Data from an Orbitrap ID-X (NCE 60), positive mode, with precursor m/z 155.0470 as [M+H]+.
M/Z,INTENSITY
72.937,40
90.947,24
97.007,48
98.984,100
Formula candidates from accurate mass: C5H11ClO3 (+0.3 ppm), C4H11O4P (+1.5 ppm), C4H3FN6 (-3.9 ppm). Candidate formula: C4H11O4P.
